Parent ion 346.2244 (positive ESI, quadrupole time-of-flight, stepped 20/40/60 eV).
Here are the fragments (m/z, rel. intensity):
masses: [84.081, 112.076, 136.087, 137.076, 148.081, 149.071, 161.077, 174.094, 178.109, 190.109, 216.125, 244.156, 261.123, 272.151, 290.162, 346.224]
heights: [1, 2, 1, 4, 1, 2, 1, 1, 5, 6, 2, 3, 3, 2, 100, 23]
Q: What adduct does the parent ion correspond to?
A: [M+H]+
Q: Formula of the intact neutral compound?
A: C18H27N5O2
Q: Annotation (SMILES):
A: CCCc1cc(N2CCC(C(=O)OC(C)(C)C)CC2)n2ncnc2n1
